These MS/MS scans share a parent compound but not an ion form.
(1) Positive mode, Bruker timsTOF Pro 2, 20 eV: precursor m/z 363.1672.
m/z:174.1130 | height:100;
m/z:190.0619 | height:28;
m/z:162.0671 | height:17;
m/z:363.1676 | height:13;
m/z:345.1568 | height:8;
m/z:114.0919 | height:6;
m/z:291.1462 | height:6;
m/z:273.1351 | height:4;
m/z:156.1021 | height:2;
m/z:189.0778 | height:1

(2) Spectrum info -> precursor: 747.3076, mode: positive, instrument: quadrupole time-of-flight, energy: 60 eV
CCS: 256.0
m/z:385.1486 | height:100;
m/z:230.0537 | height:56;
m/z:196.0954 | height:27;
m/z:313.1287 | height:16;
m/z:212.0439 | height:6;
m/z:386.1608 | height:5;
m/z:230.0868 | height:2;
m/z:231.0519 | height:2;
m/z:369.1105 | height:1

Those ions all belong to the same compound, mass 362.1599 from 363.1672 as [M+H]+; 362.1592 from 747.3076 as [2M+Na]+.
Write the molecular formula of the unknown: C17H22N4O5
Major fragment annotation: from the [2M+Na]+ precursor, 385.1486 C17H22N4NaO5+, 212.0439 C9H7N3NaO2+, 196.0954 C8H15NNaO3+
What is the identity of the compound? 3-(2-{5-methyl-7-oxo-4H,7H-pyrazolo[1,5-a]pyrimidin-6-yl}-N-[(oxolan-2-yl)methyl]acetamido)propanoic acid
Putative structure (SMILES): Cc1[nH]c2ccnn2c(=O)c1CC(=O)N(CCC(=O)O)CC1CCCO1
